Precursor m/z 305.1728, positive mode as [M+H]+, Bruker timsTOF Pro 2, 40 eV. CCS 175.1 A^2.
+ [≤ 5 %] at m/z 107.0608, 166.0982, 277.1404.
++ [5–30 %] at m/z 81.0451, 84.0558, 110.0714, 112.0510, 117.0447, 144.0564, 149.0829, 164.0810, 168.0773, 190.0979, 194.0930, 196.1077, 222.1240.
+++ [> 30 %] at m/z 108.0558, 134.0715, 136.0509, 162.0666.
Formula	C14H20N6O2
Smiles	CCOc1cncc(N2CC(OC)CC2c2nc(C)n[nH]2)n1
